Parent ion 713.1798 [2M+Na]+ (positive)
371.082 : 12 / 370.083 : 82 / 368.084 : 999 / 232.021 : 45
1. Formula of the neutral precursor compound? C17H16FN3O2S
2. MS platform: Bruker timsTOF Pro 2
3. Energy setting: 40 eV
4. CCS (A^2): 248.9
